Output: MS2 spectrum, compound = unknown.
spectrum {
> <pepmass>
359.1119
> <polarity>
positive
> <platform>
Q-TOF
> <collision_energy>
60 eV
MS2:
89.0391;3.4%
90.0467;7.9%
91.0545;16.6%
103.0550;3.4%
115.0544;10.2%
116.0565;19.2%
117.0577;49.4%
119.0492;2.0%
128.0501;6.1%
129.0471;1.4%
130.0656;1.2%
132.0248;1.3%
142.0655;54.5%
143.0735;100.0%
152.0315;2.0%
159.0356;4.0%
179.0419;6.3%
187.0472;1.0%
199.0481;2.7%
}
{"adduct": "[M+H]+", "neutral_mass": "358.1041", "precursor_ion": "C18H14F3N4O+", "fragments": "179.0419 C9H5F2N2+; 159.0356 C9H4FN2+; 91.0545 C7H7+", "formula": "C18H13F3N4O", "rdbe": "13", "groups": "benzene ring; imidazole; trifluoromethyl", "smiles": "n1c(C(F)(F)F)n(Cc2noc(-c3ccc(C)cc3)n2)c2ccccc12"}
